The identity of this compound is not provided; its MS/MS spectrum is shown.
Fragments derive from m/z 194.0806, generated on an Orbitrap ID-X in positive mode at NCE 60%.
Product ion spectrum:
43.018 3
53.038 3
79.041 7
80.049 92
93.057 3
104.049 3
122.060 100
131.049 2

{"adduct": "[M+H]+", "neutral_mass": "193.0739", "formula": "C10H11NO3", "rdbe": "6", "smiles": "O=C(O)C1CC(O)(c2cccnc2)C1"}
